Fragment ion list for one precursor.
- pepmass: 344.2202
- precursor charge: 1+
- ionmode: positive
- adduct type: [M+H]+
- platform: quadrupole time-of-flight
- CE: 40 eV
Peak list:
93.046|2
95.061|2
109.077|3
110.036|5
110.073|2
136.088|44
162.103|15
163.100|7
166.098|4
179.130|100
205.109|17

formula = C17H25N7O
smiles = Cc1nccc(N2CCN(C(=O)Nc3cnn(CC(C)C)c3)CC2)n1
